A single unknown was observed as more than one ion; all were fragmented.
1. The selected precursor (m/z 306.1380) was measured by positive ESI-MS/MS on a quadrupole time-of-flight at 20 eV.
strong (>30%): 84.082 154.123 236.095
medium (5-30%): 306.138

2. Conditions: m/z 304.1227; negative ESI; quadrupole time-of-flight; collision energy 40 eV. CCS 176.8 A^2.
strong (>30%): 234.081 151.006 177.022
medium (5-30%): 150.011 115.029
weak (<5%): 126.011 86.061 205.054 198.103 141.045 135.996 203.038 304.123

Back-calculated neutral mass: 305.1307 from 306.1380 as [M+H]+; 305.1300 from 304.1227 as [M-H]-.
FORMULA: C16H20ClN3O
FRAGMENTS: from the [M+H]+ precursor, 236.095 C12H15ClN3+; 154.123 C9H16NO+; 84.082 C5H10N+
SMILES: CCCC(=O)N1CCC(Nc2cccc(Cl)c2C#N)CC1
NAME: 2-[(1-butanoylpiperidin-4-yl)amino]-6-chlorobenzonitrile
